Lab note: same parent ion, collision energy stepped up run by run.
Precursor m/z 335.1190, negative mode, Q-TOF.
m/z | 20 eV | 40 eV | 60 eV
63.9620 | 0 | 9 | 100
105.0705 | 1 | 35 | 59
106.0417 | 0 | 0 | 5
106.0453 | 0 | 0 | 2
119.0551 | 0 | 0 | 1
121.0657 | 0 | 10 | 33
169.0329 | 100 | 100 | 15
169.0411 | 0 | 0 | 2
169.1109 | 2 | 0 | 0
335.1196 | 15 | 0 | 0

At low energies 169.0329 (C8H9O2S-) dominates the spectrum; 63.9620 (O2S-) does so at high energies.
adduct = [M-H]-
formula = C15H20N4O3S
smiles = CCc1cccc(S(=O)(=O)Nc2c(C(C)C)n[nH]c2C(N)=O)c1
name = 4-(3-ethylbenzenesulfonamido)-3-(propan-2-yl)-1H-pyrazole-5-carboxamide
